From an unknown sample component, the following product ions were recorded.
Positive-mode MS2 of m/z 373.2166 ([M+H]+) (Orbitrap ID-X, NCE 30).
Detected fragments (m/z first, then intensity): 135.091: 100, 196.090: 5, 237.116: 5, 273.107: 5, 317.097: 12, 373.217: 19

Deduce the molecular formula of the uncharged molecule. C19H28N6S
Structural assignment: CSc1nc(C)c(C)c(N2CCN(Cc3c4c(nn3C)CCC4)CC2)n1
